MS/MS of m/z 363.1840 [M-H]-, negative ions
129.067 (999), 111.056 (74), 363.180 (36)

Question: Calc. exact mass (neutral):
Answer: 364.1911
Question: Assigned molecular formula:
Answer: C18H25FN4O3
Question: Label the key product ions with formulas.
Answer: 129.067 C5H9N2O2-; 111.056 C5H7N2O-
Question: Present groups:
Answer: amide, aniline nitrogen, benzene ring, piperazine, aryl fluoride
Question: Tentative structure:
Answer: CC(=O)NCCC(=O)NCCC(=O)N1CCN(c2ccc(F)cc2)CC1
Question: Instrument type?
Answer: Bruker timsTOF Pro 2
Question: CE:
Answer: 20 eV
Question: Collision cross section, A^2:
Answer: 192.8
